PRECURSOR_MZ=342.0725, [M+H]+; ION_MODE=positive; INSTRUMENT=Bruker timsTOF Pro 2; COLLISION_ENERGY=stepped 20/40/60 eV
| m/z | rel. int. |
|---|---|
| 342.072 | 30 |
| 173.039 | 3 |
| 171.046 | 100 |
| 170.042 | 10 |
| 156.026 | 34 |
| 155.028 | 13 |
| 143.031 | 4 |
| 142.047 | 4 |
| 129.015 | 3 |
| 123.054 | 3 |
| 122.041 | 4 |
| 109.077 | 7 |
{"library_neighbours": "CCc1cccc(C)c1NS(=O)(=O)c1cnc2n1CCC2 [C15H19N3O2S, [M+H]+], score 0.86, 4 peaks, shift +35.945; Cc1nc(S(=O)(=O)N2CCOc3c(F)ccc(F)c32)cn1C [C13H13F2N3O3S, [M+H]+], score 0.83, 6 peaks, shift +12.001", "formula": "C14H13F2N3O3S", "smiles": "Fc1c(F)ccc2c1OCCN2S(=O)(=O)c1cnc2n1CCC2", "name": "7,8-difluoro-4-{5H,6H,7H-pyrrolo[1,2-a]imidazole-3-sulfonyl}-3,4-dihydro-2H-1,4-benzoxazine"}
